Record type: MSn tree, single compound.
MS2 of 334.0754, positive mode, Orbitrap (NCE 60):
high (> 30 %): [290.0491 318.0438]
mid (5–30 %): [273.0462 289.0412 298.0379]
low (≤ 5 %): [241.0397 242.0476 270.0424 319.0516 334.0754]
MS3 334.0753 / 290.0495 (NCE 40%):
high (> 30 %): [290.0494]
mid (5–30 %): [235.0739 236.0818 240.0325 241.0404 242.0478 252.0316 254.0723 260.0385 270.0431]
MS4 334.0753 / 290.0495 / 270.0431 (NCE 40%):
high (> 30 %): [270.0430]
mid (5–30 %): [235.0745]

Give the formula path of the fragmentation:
C16H14ClFN3O2+, minus C2H4O gives C14H10ClFN3O+, minus FH gives C14H9ClN3O+
1. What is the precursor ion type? [M+H]+
2. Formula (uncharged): C16H13ClFN3O2
3. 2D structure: COc1cc2ncnc(Nc3ccc(Cl)cc3F)c2cc1OC
